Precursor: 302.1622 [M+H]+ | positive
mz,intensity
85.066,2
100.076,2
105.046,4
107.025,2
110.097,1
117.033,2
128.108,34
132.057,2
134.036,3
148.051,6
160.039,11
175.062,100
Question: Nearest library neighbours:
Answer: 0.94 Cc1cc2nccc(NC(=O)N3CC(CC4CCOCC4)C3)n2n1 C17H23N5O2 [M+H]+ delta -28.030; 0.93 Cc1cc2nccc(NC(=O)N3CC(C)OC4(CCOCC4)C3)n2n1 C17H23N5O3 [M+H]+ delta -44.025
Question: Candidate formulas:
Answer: C9H25Cl2N7 (+0.2 ppm), C15H19N5O2 (+3.5 ppm), C12H23ClF3N3 (+5.5 ppm), C10H25FN3O4P (-5.8 ppm), C10H17F2N9 (-8.5 ppm); 22 CHNOPSFCl formulas within 10 ppm
Question: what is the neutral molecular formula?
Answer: C15H19N5O2
Question: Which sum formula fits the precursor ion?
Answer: C15H20N5O2+
Question: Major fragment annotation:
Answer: 175.062 C8H7N4O+, 128.108 C7H14NO+, 105.046 C6H5N2+
Question: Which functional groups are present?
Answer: urea; pyrazole; pyrimidine
Question: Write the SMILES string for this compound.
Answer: Cc1cc2nccc(NC(=O)N3CCOCC4(CC4)C3)n2n1
Question: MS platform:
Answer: Bruker timsTOF Pro 2
Question: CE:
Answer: 20/40/60 eV combined
Question: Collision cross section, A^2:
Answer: 172.6
